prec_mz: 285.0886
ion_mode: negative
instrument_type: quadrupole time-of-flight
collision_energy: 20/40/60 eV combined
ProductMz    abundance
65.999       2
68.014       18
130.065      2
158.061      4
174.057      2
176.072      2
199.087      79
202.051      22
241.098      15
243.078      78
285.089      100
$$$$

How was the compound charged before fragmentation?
[M-H]-
Major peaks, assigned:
243.078 C13H11N2O3-; 202.051 C11H8NO3-; 199.087 C12H11N2O-
Formula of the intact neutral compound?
C15H14N2O4
Structural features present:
carboxylic acid; amide; benzene ring
Structure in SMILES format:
c1c(C(=O)O)ccc2c1CN(C(=O)Cc1ccon1)CC2
Exam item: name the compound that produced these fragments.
2-[2-(1,2-oxazol-3-yl)acetyl]-1,2,3,4-tetrahydroisoquinoline-7-carboxylic acid
